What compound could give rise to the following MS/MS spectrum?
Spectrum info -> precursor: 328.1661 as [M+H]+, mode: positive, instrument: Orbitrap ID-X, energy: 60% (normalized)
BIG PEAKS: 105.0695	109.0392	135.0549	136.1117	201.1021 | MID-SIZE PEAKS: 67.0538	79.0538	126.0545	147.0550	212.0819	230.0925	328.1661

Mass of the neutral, [M+H]+ basis: 328.1661 - 1.0073 = 327.1588 Da
Got 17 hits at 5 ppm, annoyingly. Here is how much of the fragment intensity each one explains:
C11H21N9OS -0.5 ppm, 79%
C18H21N3O3 +1.6 ppm, 100%
C15H22FN3O4 -1.9 ppm, 86%
C12H22N7O2P +4.8 ppm, 88%
Best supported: C18H21N3O3, mass error +1.6 ppm, RDBE 10.
So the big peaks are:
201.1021 C12H13N2O+, loss of C6H9NO2
147.0550 C8H7N2O+, loss of C10H15NO2
136.1117 C9H14N+, loss of C9H8N2O3
135.0549 C7H7N2O+, loss of C11H15NO2
126.0545 C6H8NO2+, loss of C12H14N2O
105.0695 C8H9+, loss of C10H13N3O3
79.0538 C6H7+, loss of C12H15N3O3
67.0538 C5H7+, loss of C13H15N3O3
Q: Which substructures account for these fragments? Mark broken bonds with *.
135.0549 *N(*)c1nc2ccccc2o1
The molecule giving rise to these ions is CN1CC2(CC3CCC(C2)N3c2nc3ccccc3o2)OCC1=O (C18H21N3O3).
Mirror-image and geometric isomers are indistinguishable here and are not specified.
